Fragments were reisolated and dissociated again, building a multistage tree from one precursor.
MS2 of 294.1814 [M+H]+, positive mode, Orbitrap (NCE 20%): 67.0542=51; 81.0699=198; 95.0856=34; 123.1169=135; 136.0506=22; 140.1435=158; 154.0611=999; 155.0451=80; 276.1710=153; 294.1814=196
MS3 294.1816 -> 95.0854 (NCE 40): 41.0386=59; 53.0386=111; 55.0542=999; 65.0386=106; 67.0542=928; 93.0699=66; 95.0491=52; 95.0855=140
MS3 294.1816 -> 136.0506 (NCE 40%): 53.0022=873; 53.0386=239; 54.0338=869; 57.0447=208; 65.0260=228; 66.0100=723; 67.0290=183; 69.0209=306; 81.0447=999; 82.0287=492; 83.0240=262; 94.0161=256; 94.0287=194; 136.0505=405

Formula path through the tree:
C15H24N3O3+ -(C8H13N3O3)-> C7H11+
C15H24N3O3+ -(C9H18O2)-> C6H6N3O+
Empirical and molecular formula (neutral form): C15H23N3O3. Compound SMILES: COc1ccc(C(=O)NC(CCO)C2CCCCC2)nn1.
